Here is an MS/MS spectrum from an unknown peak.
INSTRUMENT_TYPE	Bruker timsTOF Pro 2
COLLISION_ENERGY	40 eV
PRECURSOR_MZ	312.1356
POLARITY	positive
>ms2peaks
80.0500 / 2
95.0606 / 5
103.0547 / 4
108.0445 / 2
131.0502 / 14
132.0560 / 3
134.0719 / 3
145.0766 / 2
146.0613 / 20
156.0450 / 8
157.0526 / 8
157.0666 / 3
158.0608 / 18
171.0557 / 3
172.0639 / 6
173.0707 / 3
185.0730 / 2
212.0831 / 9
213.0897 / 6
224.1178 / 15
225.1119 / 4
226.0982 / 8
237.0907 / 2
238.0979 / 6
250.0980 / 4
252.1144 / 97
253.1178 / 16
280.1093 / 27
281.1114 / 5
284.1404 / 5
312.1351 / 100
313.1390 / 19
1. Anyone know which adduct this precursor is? [M+H]+
2. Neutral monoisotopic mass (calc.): 311.1270
3. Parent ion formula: C17H18N3O3+
4. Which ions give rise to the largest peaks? 280.1093 C16H14N3O2+, 252.1144 C15H14N3O+, 224.1178 C14H14N3+, 212.0831 C12H10N3O+, 131.0502 C9H7O+
5. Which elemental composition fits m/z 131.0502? C9H7O+
6. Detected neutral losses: CH4O (methanol) to 280.1093
7. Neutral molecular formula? C17H17N3O3
8. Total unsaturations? 11
9. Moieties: ester; methoxy; benzene ring; furan
10. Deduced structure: COC(=O)C1CCc2nnc(-c3oc4ccccc4c3C)n2C1
